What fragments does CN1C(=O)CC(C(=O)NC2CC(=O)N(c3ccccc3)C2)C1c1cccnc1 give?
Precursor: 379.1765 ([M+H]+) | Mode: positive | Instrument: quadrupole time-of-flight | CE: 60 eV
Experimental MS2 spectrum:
77.039;13 91.055;8 104.050;33 105.070;7 115.055;14 117.058;47 118.066;30 121.077;24 130.066;10 131.073;6 132.082;69 160.076;100
CCS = 185.5
